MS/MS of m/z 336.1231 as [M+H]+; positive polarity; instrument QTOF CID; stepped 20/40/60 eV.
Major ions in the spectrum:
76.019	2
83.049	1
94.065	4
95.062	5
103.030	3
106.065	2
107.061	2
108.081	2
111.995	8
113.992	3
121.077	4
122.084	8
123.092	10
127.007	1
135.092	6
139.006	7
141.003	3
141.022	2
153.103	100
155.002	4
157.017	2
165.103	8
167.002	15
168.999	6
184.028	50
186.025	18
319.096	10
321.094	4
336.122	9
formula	C15H18ClN5O2
smiles	Cn1nccc1C1OCCC1CNc1ncc(C(N)=O)cc1Cl
